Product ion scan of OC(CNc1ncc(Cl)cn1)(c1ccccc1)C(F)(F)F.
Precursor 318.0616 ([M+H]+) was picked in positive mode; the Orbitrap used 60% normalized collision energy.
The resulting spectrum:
91.054/15 | 121.044/6 | 127.035/7 | 130.016/10 | 131.000/40 | 140.000/9 | 154.016/5 | 173.051/7 | 191.061/17 | 224.062/4 | 230.048/5 | 240.032/23 | 244.068/6 | 259.030/14 | 260.038/100 | 280.045/31
